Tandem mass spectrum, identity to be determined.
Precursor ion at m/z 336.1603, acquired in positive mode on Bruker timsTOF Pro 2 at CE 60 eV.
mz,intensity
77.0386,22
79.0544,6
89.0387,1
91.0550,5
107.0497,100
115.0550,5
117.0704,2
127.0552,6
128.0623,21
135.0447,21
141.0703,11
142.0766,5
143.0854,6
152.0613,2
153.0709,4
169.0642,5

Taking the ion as [M+H]+, the neutral mass is 336.1603 - 1.0073 = 335.1530 Da.
Within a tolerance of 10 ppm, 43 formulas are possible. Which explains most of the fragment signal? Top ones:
C14H21N7OS +0.6 ppm, 100%
C18H22FNO4 -0.8 ppm, 100%
C21H21NO3 +2.6 ppm, 100%
Fragment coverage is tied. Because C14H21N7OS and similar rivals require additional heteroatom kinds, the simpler C21H21NO3 is chosen (+2.6 ppm; RDBE 12).
What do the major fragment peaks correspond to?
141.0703 C11H9+, loss of C10H13NO3
135.0447 C8H7O2+, loss of C13H15NO
128.0623 C10H8+, loss of C11H14NO3
127.0552 C10H7+, loss of C11H15NO3
107.0497 C7H7O+, loss of C14H15NO2
79.0544 C6H7+, loss of C15H15NO3
77.0386 C6H5+, loss of C15H17NO3; phenyl
Give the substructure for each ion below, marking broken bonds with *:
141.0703 *C1CC12CCc1ccccc12
135.0447 *Cc1ccc(C(=O)O)cc1
128.0623 *CC1(*)CCc2ccccc21
127.0552 *CC1(*)CCc2ccccc21
It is 4-[(1-{2',3'-dihydrospiro[cyclopropane-1,1'-inden]-3-yl}-N-methylformamido)methyl]benzoic acid, C21H21NO3; SMILES string OC(=O)c1ccc(CN(C)C(=O)C2CC23CCc2ccccc23)cc1.
